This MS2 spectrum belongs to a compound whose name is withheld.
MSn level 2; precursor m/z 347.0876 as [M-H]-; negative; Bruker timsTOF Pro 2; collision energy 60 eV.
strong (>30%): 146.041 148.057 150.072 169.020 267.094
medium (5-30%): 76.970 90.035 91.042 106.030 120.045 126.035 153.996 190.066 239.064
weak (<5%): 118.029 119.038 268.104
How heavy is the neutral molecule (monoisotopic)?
348.0944
State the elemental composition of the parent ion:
C17H16FN2O3S-
Exercise: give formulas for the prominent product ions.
150.072 C9H9FN-; 148.057 C9H7FN-; 146.041 C9H5FN-
Peak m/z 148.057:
C9H7FN-
What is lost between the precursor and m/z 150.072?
C8H7NO3S
Best-fit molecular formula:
C17H17FN2O3S
Count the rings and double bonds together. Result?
10
Which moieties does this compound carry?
amide; aniline nitrogen; sulfonamide; benzene ring; aryl fluoride
Proposed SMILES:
CS(=O)(=O)Nc1ccc(C(=O)N2CCCc3cc(F)ccc32)cc1
